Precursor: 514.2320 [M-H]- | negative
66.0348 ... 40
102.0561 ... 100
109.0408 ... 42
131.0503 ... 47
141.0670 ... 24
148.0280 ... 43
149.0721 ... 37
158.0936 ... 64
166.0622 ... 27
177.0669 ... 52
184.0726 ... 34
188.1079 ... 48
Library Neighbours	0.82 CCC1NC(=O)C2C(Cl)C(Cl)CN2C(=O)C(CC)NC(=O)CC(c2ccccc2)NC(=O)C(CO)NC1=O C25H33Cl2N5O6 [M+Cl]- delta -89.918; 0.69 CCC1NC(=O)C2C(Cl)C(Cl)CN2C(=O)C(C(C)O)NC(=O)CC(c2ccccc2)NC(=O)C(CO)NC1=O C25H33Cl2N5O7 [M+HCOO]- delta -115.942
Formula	C25H33N5O7
Fragments	188.1079 C12H14NO-, 177.0669 C9H9N2O2-, 158.0936 C6H12N3O2-, 131.0503 C9H7O-, 102.0561 C4H8NO2-
Class	Peptidomimetics / Hybrid peptides
Smiles	CCC(NC(=O)CC(NC(=O)C(CO)NC(=O)C(CC)NC(=O)c1ccc[nH]1)c1ccccc1)C(=O)O
Name	Asterinin D
Instrument	Orbitrap ID-X
Collision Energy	NCE 60%
